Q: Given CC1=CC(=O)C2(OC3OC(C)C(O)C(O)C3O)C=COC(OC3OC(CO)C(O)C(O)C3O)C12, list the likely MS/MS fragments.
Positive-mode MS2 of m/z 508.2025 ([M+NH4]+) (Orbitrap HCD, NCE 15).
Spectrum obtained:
85.0282, 6 [C4H5O2+]
111.0439, 6 [C6H7O2+]
129.0546, 18 [C6H9O3+]
137.0598, 4 [C8H9O2+]
147.0441, 5 [C9H7O2+]
147.0652, 12 [C6H11O4+]
164.0920, 9
165.0548, 100 [C9H9O3+]
183.0655, 45 [C9H11O4+]
255.0869, 3 [C12H15O6+]
273.0976, 9 [C12H17O7+]
275.0924, 4 [C15H15O5+]
293.1030, 24 [C15H17O6+]
309.1187, 13 [C12H21O9+]
311.1135, 9 [C15H19O7+]
329.1239, 7 [C15H21O8+]
